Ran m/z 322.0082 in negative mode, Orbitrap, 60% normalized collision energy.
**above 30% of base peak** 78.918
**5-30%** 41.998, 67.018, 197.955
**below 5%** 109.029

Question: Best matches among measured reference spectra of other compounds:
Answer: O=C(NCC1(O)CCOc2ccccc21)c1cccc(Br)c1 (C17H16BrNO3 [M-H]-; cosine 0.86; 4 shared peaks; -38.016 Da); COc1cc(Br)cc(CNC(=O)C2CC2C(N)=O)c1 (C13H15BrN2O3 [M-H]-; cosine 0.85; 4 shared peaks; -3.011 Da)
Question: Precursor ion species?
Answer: [M-H]-
Question: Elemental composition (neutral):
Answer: C14H14BrNO3
Question: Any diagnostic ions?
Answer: 41.998 = cyanate
Question: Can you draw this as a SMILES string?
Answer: O=C(NCCC(O)c1ccoc1)c1cccc(Br)c1
